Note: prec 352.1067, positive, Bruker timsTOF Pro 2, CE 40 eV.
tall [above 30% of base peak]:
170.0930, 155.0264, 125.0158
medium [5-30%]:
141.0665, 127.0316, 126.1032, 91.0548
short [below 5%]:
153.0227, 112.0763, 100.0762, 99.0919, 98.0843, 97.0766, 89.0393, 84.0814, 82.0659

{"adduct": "[M+H]+", "formula": "C16H18ClN3O4", "fragments": "170.0930 C7H12N3O2+; 155.0264 C8H8ClO+; 125.0158 C7H6Cl+", "name": "5-{1-[2-(5-chloro-2-methoxyphenyl)acetyl]piperidin-3-yl}-2,3-dihydro-1,3,4-oxadiazol-2-one", "smiles": "COc1ccc(Cl)cc1CC(=O)N1CCCC(c2n[nH]c(=O)o2)C1"}
